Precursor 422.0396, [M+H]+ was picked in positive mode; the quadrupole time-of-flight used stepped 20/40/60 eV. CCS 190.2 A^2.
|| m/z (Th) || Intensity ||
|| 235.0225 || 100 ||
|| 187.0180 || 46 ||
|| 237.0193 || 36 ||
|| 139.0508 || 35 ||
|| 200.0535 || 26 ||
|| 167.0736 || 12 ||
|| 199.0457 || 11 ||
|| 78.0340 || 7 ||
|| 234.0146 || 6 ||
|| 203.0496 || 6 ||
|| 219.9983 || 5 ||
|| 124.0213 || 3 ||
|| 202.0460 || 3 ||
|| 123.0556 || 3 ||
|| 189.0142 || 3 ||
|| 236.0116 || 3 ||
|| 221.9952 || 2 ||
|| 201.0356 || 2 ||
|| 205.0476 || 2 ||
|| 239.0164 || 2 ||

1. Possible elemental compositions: C18H16ClN3O3S2 (+0.4 ppm), C10H18Cl2F4N3O4P (-5.9 ppm), C13H8FN9O5S (-7.1 ppm), C10H16F5NO7S2 (+8.3 ppm), C11H14ClF6NO7 (-9.4 ppm); 277 CHNOPSFCl formulas within 10 ppm
2. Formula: C18H16ClN3O3S2
3. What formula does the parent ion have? C18H17ClN3O3S2+
4. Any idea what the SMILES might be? c1cccc(NS(=O)(=O)c2cc(C(N)=O)n(C)c2)c1Sc1ccc(Cl)cc1
